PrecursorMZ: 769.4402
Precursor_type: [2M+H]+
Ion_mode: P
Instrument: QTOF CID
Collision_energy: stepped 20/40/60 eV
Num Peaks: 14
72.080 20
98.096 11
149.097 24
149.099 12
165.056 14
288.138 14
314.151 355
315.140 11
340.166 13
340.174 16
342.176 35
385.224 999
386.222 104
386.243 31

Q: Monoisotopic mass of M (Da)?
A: 384.2161
Q: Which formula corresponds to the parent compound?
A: C21H28N4O3
Q: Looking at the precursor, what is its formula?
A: C42H57N8O6+
Q: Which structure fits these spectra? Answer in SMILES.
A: O=C(NCc1ccnc(N2CCN(CC)CC2)c1)c1ccc(OC)cc1OC
